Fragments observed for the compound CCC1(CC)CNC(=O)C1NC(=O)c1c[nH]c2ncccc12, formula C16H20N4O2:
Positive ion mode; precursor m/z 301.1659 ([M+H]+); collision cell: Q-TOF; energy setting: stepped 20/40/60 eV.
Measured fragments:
301.1674   303 = C16H21N4O2+, 244.1453   121 = C14H18N3O+, 147.0559   29 = C8H7N2O+,
145.0404   1000 = C8H5N2O+, 119.0610   117 = C7H7N2+, 118.0526   63 = C7H6N2+,
117.0453   123 = C7H5N2+, 90.0345   32 = C6H4N+
